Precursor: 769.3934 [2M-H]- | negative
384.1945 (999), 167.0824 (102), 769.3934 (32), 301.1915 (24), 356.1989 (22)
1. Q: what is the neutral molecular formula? C21H27N3O4
2. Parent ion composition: C42H53N6O8-
3. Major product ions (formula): 384.1945 C21H26N3O4-; 167.0824 C8H11N2O2-
4. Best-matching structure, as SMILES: O=C(C(c1ccccc1)N1CCC(O)CC1)N1CCC(c2cc(O)no2)CC1
5. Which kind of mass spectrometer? Bruker timsTOF Pro 2
6. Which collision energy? 20/40/60 eV combined
7. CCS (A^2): 278.7
